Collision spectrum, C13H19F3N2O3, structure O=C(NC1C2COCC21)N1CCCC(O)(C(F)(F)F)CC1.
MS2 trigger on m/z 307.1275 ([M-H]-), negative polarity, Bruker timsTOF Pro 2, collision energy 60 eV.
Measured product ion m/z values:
(68.9963 100) (CF3-)|(69.0346 4) (C4H5O-)|(81.0351 7) (C5H5O-)|(81.0399 4)|(83.0499 21) (C5H7O-)|(84.0444 6) (C4H6NO-)|(93.0333 6) (C6H5O-)|(95.0509 29)|(112.0756 31) (C6H10NO-)
